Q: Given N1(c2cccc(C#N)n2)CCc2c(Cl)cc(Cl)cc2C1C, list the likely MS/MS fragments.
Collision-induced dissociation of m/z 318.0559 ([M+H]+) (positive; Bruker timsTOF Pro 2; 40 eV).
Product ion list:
abundant (over 30%) | 129.0703 [C10H9+], 132.0561 [C7H6N3+], 164.0394 [C10H9Cl+]
less abundant (5 to 30%) | 103.0298 [C6H3N2+], 127.0549 [C10H7+], 128.0628 [C10H8+], 144.0561 [C8H6N3+], 158.9768 [C7H5Cl2+], 163.0318 [C10H8Cl+], 199.0079 [C10H9Cl2+], 219.0797 [C14H9N3+], 254.0485 [C14H9ClN3+]
Ion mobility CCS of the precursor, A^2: 175.6
